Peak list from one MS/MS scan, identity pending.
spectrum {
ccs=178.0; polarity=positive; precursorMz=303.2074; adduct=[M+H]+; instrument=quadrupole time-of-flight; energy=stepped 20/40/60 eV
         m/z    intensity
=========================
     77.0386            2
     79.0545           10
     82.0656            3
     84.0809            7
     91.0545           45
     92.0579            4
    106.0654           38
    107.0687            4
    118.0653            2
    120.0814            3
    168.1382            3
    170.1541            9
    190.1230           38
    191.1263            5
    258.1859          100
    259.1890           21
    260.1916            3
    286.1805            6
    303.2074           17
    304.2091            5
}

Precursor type [M+H]+; M(neutral) = 303.2074 - 1.0073 = 302.2001 Da.
10 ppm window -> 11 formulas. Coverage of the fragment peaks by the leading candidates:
C11H26N8S 0.0 ppm, 39%
C15H27FN2O3 -1.5 ppm, 47%
C18H26N2O2 +2.3 ppm, 88%
C11H23FN8O +7.4 ppm, 54%
Going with C18H26N2O2 here - most fragments fit it, +2.3 ppm off, RDBE 7.
What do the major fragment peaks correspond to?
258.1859 C17H24NO+, loss of formamide (or NH3 + CO) (CH3NO)
190.1230 C12H16NO+, loss of C6H11NO
170.1541 C10H20NO+, loss of C8H7NO
106.0654 C7H8N+, loss of C11H19NO2
91.0545 C7H7+, loss of C11H20N2O2; benzyl/tropylium
84.0809 C5H10N+, loss of C13H17NO2; tetrahydropyridinium (piperidine type)
79.0545 C6H7+, loss of C12H20N2O2
Q: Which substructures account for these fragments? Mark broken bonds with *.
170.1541 *N1CCC(OC2CCCC2)CC1
106.0654 *C(N)c1ccccc1
91.0545 *C(*)c1ccccc1
84.0809 *C1CCN(*)CC1
The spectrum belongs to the C18H26N2O2 compound C(=O)(C(N)c1ccccc1)N1CCC(OC2CCCC2)CC1.
